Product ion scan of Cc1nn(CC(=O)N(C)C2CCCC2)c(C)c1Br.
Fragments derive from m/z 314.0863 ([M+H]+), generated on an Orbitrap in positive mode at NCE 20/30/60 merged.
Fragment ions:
large [above 30% of base peak]: 186.9866 [C6H8BrN2+]; 246.0238 [C8H13BrN3O+]; 314.0866 [C13H21BrN3O+]
medium [5-30%]: 44.0495 [C2H6N+]; 69.0698 [C5H9+]; 79.0541 [C6H7+]; 81.0572 [C5H7N+]; 107.0603 [C6H7N2+]; 108.0681 [C6H8N2+]; 145.9599; 159.9756
small [below 5%]: 41.0386 [C3H5+]; 42.0338 [C2H4N+]; 80.0619 [C6H8+]; 109.0760 [C6H9N2+]; 174.9868 [C5H8BrN2+]
